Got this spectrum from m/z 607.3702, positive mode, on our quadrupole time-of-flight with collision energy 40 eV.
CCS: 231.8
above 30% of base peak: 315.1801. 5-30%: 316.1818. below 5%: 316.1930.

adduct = [2M+Na]+
neutral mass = 292.1899
formula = C15H24N4O2
fragments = 315.1801 C15H24N4NaO2+
